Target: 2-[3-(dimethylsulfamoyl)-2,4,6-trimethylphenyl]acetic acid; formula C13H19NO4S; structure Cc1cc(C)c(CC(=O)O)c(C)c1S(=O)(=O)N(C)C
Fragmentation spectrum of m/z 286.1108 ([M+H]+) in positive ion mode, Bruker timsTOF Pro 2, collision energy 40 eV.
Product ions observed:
mzs <- c(77.0392, 79.0547, 91.0547, 93.0705, 103.0548, 105.0704, 107.0859, 115.0547, 116.0624, 119.0859, 121.1015, 129.0704, 131.0859, 135.0808, 149.0965, 159.0809, 162.0679, 177.0915)
intensities <- c(0.07, 0.14, 0.50, 0.16, 0.06, 0.48, 0.36, 0.11, 0.23, 0.10, 0.47, 0.12, 1.00, 0.24, 0.49, 0.42, 0.12, 0.17)
ann <- c("C6H5+", NA, "C7H7+", NA, NA, NA, NA, "C9H7+", "C9H8+", "C9H11+", "C9H13+", "C10H9+", "C10H11+", "C9H11O+", "C10H13O+", "C11H11O+", "C10H10O2+", "C11H13O2+")
CCS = 157.0
